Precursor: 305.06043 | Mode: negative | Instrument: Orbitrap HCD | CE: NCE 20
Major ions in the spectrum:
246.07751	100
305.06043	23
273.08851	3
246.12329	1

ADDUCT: [M-H]-
FORMULA: C15H10N6S
NAME: 3-methyl-1-(1H-1,2,4-triazol-5-ylsulfanyl)pyrido[1,2-a]benzimidazole-4-carbonitrile
SMILES: Cc1cc(Sc2ncn[nH]2)n2c(nc3ccccc32)c1C#N
